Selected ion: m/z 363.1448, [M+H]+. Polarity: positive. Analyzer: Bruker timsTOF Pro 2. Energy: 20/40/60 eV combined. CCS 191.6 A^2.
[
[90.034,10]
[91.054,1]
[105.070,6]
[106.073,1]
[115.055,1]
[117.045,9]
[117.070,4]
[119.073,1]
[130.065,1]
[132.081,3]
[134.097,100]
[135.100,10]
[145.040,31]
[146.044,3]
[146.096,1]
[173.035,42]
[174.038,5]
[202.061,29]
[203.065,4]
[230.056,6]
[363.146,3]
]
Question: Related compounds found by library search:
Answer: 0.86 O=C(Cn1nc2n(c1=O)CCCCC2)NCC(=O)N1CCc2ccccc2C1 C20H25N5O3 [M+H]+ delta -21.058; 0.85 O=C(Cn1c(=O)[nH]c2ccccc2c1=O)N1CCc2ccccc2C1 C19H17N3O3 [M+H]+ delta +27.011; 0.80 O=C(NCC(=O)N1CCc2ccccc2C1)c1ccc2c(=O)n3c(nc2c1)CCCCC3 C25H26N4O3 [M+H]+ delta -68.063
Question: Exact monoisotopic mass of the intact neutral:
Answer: 362.1379
Question: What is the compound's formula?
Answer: C20H18N4O3
Question: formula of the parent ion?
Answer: C20H19N4O3+
Question: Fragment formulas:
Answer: 230.056 C11H8N3O3+, 202.061 C10H8N3O2+, 173.035 C9H5N2O2+, 145.040 C8H5N2O+, 134.097 C9H12N+, 117.070 C9H9+, 117.045 C7H5N2+, 105.070 C8H9+
Question: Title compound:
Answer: 4-oxo-N-[2-oxo-2-(1,2,3,4-tetrahydroisoquinolin-2-yl)ethyl]-3,4-dihydrophthalazine-1-carboxamide
Question: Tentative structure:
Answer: O=C(NCC(=O)N1CCc2ccccc2C1)c1n[nH]c(=O)c2ccccc12
